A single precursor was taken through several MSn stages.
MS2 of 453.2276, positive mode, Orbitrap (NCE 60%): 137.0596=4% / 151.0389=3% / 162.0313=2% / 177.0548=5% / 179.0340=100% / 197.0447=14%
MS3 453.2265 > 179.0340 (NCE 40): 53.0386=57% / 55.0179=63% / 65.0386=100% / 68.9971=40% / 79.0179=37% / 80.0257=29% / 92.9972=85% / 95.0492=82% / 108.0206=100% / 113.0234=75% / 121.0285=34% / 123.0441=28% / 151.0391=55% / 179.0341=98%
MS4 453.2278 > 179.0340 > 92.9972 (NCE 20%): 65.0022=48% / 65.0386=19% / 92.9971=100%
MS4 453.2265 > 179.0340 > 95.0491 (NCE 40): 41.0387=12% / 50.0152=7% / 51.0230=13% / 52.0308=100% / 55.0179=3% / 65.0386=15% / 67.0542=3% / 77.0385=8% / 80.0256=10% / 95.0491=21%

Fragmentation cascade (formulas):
C27H33O6+ -(C18H26O2)-> C9H7O4+ -(C3O3)-> C6H7O+
Question: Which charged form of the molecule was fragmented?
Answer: [M+H]+
Question: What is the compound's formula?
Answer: C27H32O6
Question: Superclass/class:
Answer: Flavonoids / Flavans
Question: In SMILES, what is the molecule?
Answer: C=C(C)C(CC=C(C)C)Cc1c(O)cc(OC)c2c1OC(c1ccc(O)cc1OC)CC2=O
Question: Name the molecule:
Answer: (2S)-2'-methoxykurarinone
Question: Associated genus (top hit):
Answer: Sophora
